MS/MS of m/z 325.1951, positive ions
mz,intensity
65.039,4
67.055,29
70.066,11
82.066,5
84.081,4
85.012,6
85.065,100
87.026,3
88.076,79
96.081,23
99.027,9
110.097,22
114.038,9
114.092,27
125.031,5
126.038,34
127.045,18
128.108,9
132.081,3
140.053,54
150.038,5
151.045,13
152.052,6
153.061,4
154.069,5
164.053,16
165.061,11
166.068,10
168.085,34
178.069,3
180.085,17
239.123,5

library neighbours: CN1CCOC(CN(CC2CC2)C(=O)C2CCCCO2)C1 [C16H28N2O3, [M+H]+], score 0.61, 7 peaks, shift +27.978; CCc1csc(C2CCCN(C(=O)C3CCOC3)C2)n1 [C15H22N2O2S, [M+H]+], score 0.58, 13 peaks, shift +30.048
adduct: [M+H]+
formula: C17H28N2O2S
rdbe: 5
smiles: C1CCC(c2nc(CC)cs2)CN1CCOC1CCCCO1
name: 3-(4-ethyl-1,3-thiazol-2-yl)-1-[2-(oxan-2-yloxy)ethyl]piperidine
instrument: Bruker timsTOF Pro 2
collision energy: 60 eV
ccs: 181.1
